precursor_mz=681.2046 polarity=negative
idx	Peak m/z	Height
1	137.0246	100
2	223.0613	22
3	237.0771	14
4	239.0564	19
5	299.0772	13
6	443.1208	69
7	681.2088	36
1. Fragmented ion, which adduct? [M-H]-
2. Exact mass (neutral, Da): 682.2109
3. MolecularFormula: C31H38O17
4. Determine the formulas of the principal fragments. 443.1208 C19H23O12-, 239.0564 C11H11O6-, 237.0771 C12H13O5-, 223.0613 C11H11O5-, 137.0246 C7H5O3-
5. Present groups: ester; phenol; alcohol; methoxy; glycoside; benzene ring
6. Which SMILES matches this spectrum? O(C)c1c(OC)cc(C=CC(=O)OC2C(O)C(CO)OC2(CO)OC2OC(COC(=O)c3ccc(O)cc3)C(O)C(O)C2O)cc1OC
7. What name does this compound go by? Tenuifoliside A
8. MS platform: Orbitrap ID-X
9. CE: 20% (normalized)
